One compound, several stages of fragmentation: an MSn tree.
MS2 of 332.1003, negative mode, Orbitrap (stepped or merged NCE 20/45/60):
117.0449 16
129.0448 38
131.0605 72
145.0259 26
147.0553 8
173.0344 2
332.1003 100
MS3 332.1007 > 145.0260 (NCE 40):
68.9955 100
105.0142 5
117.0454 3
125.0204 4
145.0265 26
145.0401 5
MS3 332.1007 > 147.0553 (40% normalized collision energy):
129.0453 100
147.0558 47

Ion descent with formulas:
C17H13F3N3O- -(C10H9N3O)-> C7H4F3-
1. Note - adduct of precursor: [M-H]-
2. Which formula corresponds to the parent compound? C17H14F3N3O
3. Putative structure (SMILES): O=C(Cc1c[nH]c2ncccc12)NCc1ccc(C(F)(F)F)cc1
4. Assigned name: 2-{1H-PYRROLO[2,3-B]PYRIDIN-3-YL}-N-{[4-(TRIFLUOROMETHYL)PHENYL]METHYL}ACETAMIDE
